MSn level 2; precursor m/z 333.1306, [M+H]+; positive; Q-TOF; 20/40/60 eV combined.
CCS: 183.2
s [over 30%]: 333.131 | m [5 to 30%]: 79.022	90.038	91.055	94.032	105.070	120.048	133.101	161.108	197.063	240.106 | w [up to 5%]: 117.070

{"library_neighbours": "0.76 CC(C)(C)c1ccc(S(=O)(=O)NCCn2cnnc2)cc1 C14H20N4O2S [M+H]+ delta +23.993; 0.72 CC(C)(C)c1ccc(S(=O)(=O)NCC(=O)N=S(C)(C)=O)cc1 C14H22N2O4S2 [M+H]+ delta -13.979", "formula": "C14H24N2O3S2", "fragments": "240.106 C12H18NO2S+; 197.063 C10H13O2S+; 133.101 C10H13+; 120.048 C4H10NOS+; 94.032 C2H8NOS+; 90.038 C3H8NS+", "name": "{[2-(4-tert-butylbenzenesulfonamido)ethyl]imino}dimethyl-lambda6-sulfanone", "smiles": "CC(C)(C)c1ccc(S(=O)(=O)NCCN=S(C)(C)=O)cc1"}
